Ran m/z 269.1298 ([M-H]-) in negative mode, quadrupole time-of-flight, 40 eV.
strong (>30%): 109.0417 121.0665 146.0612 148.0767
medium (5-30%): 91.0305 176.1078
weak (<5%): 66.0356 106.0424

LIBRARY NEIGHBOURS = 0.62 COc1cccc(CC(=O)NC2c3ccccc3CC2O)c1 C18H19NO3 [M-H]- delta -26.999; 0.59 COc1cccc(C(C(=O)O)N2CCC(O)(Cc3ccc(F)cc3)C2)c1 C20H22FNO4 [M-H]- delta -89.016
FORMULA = C16H18N2O2
GROUPS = amide; benzene ring
SMILES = c1(C)cc(C)cc2c1OCCC2NC(=O)c1ccc[nH]1
